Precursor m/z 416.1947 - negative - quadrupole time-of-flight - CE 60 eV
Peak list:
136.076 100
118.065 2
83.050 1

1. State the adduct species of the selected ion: [M+HCOO]-
2. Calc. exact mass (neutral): 371.1957
3. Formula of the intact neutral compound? C19H25N5O3
4. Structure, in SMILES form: CC(=O)NC1CN(C(=O)c2noc3c2CCCCC3)CC1c1ccnn1C
